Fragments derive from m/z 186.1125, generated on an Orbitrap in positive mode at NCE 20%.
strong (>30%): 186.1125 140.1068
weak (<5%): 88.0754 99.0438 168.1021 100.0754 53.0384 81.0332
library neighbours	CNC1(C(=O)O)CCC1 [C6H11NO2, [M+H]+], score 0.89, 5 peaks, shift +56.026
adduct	[M+H]+
neutral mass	185.1052
formula	C9H15NO3
fragments	140.1068 C8H14NO+
rdbe	3
class	Organic acids and derivatives / Carboxylic acids and derivatives
groups	carboxylic acid; tertiary amine; morpholine
smiles	O=C(O)C1(N2CCOCC2)CCC1
